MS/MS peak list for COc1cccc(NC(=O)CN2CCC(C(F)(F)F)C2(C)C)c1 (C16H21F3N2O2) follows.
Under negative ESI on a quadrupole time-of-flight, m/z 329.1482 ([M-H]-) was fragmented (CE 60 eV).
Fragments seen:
	[94.993:4]
	[107.038:100]
	[118.067:4]
	[122.060:24]
	[122.064:9]
	[132.030:4]
	[132.043:3]
	[134.025:78]
	[148.040:66]
	[149.050:4]
Ion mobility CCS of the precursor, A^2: 176.1
